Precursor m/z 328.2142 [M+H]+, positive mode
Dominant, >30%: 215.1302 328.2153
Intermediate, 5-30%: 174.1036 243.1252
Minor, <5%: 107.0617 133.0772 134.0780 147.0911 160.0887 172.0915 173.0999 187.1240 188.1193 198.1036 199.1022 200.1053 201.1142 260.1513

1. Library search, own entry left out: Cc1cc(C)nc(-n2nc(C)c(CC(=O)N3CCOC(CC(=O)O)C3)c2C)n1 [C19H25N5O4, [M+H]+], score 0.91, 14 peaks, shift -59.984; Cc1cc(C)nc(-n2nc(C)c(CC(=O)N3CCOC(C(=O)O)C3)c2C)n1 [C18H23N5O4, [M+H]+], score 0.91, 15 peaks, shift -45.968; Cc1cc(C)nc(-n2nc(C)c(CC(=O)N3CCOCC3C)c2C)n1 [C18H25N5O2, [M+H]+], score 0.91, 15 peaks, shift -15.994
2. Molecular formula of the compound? C18H25N5O
3. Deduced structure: C=C(CC)CNC(=O)Cc1c(C)nn(-c2nc(C)cc(C)n2)c1C
4. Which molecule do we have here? 2-[1-(4,6-dimethylpyrimidin-2-yl)-3,5-dimethyl-1H-pyrazol-4-yl]-N-(2-methylidenebutyl)acetamide
5. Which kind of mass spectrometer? Bruker timsTOF Pro 2
6. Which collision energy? 20/40/60 eV combined
7. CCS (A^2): 189.1
